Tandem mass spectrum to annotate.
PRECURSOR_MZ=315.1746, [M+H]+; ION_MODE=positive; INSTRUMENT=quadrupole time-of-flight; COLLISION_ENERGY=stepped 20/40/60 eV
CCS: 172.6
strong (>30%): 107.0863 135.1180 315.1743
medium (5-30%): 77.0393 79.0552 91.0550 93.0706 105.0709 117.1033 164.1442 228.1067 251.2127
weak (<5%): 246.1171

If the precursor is [M+H]+, then M = 315.1746 - 1.0073 = 314.1673 Da.
Entry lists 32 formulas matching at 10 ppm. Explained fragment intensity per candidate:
C13H20F2N6O +2.1 ppm, 96%
C15H26N2O3S +2.9 ppm, 100%
C16H19FN6 +5.7 ppm, 88%
The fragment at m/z 251.2127 argues against C13H20F2N6O, since only C15H26N2O3S gives a fit, namely C15H27N2O+.
The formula C15H26N2O3S best accounts for the observed fragments, at +2.9 ppm and RDBE 4.
Top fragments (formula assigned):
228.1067 C11H18NO2S+, loss of C4H9NO
135.1180 C10H15+, loss of C5H12N2O3S
107.0863 C8H11+, loss of C7H16N2O3S
93.0706 C7H9+, loss of C8H18N2O3S
91.0550 C7H7+, loss of C8H20N2O3S
Fragments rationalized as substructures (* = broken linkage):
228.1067 *CN1C2CC3CCC2(CS1(=O)=O)C3(C)C
135.1180 *CC12CCC(CC1*)C2(C)C
So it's CCCNC(=O)CN1C2CC3CCC2(CS1(=O)=O)C3(C)C, which fits C15H26N2O3S.
